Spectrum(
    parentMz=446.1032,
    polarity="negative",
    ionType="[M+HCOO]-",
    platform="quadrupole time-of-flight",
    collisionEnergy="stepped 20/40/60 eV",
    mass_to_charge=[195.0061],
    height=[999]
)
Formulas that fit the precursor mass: C17H21F2N3O2S2 (+1.7 ppm), C12H23ClF3NO8 (-3.6 ppm), C22H21F2NS2 (-8.4 ppm), C14H25ClFN3O3S2 (+10.0 ppm); 175 CHNOPSFCl formulas within 10 ppm. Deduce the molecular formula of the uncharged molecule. C17H21F2N3O2S2. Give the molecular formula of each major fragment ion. 195.0061 C8H7N2S2-. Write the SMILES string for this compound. Cc1sc2ncnc(SCCC(=O)N3CCC(F)(F)C(CO)C3)c2c1C.
